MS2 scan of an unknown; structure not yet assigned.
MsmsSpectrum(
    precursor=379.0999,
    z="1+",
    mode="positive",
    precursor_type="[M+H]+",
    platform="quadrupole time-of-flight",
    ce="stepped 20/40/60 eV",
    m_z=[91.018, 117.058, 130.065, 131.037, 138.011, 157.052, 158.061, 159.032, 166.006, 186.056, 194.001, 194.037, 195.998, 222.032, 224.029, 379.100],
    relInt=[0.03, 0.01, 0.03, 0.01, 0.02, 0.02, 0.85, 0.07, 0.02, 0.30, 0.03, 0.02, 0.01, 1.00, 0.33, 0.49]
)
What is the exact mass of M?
378.0917
Any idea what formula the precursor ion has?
C17H20ClN4O2S+
Major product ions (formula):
222.032 C11H9ClNO2+; 194.001 C9H5ClNO2+; 186.056 C11H8NO2+; 158.061 C10H8NO+; 130.065 C9H8N+
Q: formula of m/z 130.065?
C9H8N+
Precursor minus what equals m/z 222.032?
C6H11N3S
Best-fit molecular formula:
C17H19ClN4O2S
Anyone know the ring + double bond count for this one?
10
Key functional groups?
amide; lactam; benzene ring; aryl chloride
Any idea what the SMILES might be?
CCCCc1nnc(NC(=O)c2ccc(Cl)c(N3CCCC3=O)c2)s1
Exam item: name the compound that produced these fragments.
N-(5-butyl-1,3,4-thiadiazol-2-yl)-4-chloro-3-(2-oxopyrrolidin-1-yl)benzamide
